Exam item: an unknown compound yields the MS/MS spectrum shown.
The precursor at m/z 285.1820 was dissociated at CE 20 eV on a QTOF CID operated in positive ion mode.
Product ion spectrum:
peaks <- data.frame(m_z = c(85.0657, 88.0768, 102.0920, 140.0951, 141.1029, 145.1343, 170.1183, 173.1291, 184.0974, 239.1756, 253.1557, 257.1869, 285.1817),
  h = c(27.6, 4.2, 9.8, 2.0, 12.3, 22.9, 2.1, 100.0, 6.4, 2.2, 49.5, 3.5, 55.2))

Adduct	[M+H]+
Formula	C14H24N2O4
Smiles	COCCN1CCCN(C(=O)C2OCCC2C)CC1=O
Name	1-(2-methoxyethyl)-4-[(2S,3R)-3-methyloxolane-2-carbonyl]-1,4-diazepan-2-one
